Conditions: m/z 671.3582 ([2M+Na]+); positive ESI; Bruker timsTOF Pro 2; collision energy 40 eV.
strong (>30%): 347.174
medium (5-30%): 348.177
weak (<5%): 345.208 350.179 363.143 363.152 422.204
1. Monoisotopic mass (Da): 324.1838
2. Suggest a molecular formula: C20H24N2O2
